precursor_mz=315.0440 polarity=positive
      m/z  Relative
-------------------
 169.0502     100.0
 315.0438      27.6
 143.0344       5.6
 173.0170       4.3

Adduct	[M+H]+
Formula	C14H12ClFO5
Precursor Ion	C14H13ClFO5+
Fragments	173.0170 C8H7ClFO+, 143.0344 C6H7O4+
Groups	alcohol, benzene ring, aryl fluoride, aryl chloride
Smiles	O=c1cc(CO)occ1OCCOc1ccc(F)cc1Cl
Instrument	Bruker timsTOF Pro 2
Collision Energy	20 eV
Ccs	166.9
